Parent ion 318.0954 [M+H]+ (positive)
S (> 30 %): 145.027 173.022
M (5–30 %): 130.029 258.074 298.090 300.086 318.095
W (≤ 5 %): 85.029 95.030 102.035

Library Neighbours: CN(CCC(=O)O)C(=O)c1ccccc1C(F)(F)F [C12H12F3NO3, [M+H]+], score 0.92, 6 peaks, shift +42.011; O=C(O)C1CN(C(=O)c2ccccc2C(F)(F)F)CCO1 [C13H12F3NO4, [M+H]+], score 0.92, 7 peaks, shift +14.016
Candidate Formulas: C14H14F3NO4 (+2.0 ppm), C11H21ClFNO4S (+5.5 ppm), C12H12ClN9 (-7.2 ppm); 61 CHNOPSFCl formulas within 10 ppm
Formula: C14H14F3NO4
Fragments: 258.074 C12H11F3NO2+; 173.022 C8H4F3O+; 145.027 C7H4F3+
Groups: carboxylic acid, amide, benzene ring, morpholine, trifluoromethyl
Smiles: O=C(O)CC1CN(C(=O)c2ccccc2C(F)(F)F)CCO1
Instrument: Bruker timsTOF Pro 2
Collision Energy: 20/40/60 eV combined
Ccs: 158.9
